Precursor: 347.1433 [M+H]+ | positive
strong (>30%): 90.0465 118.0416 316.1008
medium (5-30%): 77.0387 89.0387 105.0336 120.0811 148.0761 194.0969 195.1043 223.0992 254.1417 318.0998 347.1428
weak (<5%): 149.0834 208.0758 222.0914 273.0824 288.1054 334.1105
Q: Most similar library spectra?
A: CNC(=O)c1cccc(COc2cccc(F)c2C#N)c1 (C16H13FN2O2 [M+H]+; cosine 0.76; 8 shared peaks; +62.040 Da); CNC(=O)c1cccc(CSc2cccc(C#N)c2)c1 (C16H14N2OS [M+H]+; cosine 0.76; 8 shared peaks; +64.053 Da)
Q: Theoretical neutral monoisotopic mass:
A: 346.1351
Q: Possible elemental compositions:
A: C15H23FN2O4S (-0.7 ppm), C18H22N2O3S (+2.6 ppm), C14H22N2O8 (-4.6 ppm), C14H26F3O2PS (+4.9 ppm), C11H22F3N4O3P (-6.2 ppm); 79 CHNOPSFCl formulas within 10 ppm
Q: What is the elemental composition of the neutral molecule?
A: C18H22N2O3S
Q: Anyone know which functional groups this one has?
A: amide; sulfone; aniline nitrogen; benzene ring
Q: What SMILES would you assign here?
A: O=S(=O)(CC)c1ccc(N(C)Cc2ccc(C(=O)NC)cc2)cc1
Q: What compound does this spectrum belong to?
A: 4-({[4-(ethanesulfonyl)phenyl](methyl)amino}methyl)-N-methylbenzamide
Q: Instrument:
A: Bruker timsTOF Pro 2
Q: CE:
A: stepped 20/40/60 eV
Q: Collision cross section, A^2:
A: 173.6
